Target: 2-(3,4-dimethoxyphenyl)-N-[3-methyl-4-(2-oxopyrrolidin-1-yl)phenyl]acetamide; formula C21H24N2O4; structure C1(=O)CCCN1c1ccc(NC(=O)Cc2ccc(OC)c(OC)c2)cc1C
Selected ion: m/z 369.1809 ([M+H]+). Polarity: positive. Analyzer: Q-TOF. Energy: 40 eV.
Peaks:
strong (>30%): 151.0758 [C9H11O2+] 191.1183 [C11H15N2O+]
medium (5-30%): 106.0657 [C7H8N+]
weak (<5%): 107.0497 [C7H7O+] 120.0814 [C8H10N+] 137.0600 [C8H9O2+] 173.1084 [C11H13N2+] 176.0950 [C10H12N2O+] 189.1035 [C11H13N2O+] 190.1107 [C11H14N2O+] 204.1271 [C12H16N2O+] 369.1824 [C21H25N2O4+]
